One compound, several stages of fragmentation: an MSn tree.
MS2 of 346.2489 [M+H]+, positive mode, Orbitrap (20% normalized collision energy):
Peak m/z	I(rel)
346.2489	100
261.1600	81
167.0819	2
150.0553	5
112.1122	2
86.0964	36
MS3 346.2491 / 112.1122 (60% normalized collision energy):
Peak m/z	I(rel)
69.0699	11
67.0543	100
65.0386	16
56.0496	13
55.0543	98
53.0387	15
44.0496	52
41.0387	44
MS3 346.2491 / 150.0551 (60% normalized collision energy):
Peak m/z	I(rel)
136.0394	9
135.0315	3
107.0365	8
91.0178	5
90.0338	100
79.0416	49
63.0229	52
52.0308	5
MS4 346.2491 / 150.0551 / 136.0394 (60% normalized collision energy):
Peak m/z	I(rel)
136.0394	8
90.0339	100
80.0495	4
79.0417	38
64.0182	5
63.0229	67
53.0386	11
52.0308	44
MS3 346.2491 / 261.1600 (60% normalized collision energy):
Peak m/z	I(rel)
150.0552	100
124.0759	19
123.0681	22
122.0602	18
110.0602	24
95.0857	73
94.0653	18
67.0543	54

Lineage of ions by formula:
C20H32N3O2+, minus C13H18N2O2 gives C7H14N+
C20H32N3O2+, minus C12H24N2 gives C8H8NO2+, minus CH2 gives C7H6NO2+
C20H32N3O2+, minus C5H11N gives C15H21N2O2+
Q: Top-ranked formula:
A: C20H31N3O2
Q: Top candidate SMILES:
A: COc1ccc(CC(=O)NCC2(N3CCCCC3)CCCCC2)nc1
